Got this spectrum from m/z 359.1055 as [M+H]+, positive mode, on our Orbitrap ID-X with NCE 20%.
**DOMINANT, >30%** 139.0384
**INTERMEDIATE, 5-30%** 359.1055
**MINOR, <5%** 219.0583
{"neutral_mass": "358.0987", "candidate_formulas": "C18H18N2O4S (-1.4 ppm), C14H21ClF2O6 (-3.5 ppm), C8H19ClF4N6OS (+4.6 ppm), C14H11F5N6 (+4.7 ppm); 62 CHNOPSFCl formulas within 5 ppm", "formula": "C18H18N2O4S", "fragments": "139.0384 C7H7O3+", "smiles": "COC(=O)c1coc(Cn2cnc3sc4c(c3c2=O)CCC(C)C4)c1"}
